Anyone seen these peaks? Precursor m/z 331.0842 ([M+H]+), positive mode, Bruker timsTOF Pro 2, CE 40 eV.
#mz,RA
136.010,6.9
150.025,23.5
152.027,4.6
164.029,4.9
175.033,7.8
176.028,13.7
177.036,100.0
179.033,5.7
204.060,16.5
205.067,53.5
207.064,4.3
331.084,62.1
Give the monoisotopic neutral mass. 330.0762. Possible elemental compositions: C8H17ClFN6O3P (-0.9 ppm), C13H13F3N4OS (+2.1 ppm), C16H20Cl2O3 (-6.1 ppm); 82 CHNOPSFCl formulas within 10 ppm. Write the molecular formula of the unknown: C13H13F3N4OS. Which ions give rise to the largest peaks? 204.060 C10H10N3S+, 152.027 C6H6N3S+. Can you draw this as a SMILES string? C1CC(C(=O)NCC(F)(F)F)N(c2ncnc3ccsc23)C1.
